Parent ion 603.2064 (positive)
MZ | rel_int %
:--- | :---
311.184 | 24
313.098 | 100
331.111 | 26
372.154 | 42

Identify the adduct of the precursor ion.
[2M+Na]+
Write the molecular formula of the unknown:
C15H18N2O2S
Peak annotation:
313.098 C15H18N2NaO2S+
Which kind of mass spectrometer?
Bruker timsTOF Pro 2
Which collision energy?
20 eV
CCS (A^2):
246.8
